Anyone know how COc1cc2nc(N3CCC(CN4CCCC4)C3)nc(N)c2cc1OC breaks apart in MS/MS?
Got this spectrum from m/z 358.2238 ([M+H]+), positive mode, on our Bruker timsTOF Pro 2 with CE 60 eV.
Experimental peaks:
strong (>30%): 84.081 [C5H10N+] 204.077 [C10H10N3O2+] 217.073 [C10H9N4O2+] 233.105 [C11H13N4O2+] 243.088 [C12H11N4O2+] 271.120 [C14H15N4O2+]
medium (5-30%): 189.078 [C9H9N4O+] 259.120 [C13H15N4O2+]
Ion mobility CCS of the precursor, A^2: 194.1
